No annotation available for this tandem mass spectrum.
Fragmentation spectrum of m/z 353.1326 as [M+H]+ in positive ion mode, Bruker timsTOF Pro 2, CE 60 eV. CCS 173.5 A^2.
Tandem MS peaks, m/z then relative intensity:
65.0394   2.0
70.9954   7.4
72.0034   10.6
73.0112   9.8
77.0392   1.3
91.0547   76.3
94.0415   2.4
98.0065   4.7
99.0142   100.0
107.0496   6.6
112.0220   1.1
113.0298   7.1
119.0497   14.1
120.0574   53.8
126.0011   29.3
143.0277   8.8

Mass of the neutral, [M+H]+ basis: 353.1326 - 1.0073 = 352.1253 Da
Accurate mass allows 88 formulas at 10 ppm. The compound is C20H20N2O2S (+2.2 ppm, 12 rings plus double bonds).
Observed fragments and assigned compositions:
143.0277 C5H7N2OS+, loss of C15H14O
126.0011 C5H4NOS+, loss of C15H17NO
120.0574 C8H8O+, loss of C12H13N2OS
119.0497 C8H7O+, loss of C12H14N2OS
107.0496 C7H7O+, loss of C13H14N2OS; hydroxybenzyl
99.0142 C4H5NS+, loss of C16H16NO2
98.0065 C4H4NS+, loss of C16H17NO2
91.0547 C7H7+, loss of C13H14N2O2S; benzyl/tropylium
Fragments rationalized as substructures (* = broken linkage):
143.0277 *NC(=O)c1scnc1C
126.0011 *C(=O)c1scnc1C
107.0496 *OCc1ccccc1
99.0142 *c1scnc1C
All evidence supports C20H20N2O2S with the connectivity Cc1ncsc1C(=O)NCCc1ccc(OCc2ccccc2)cc1.
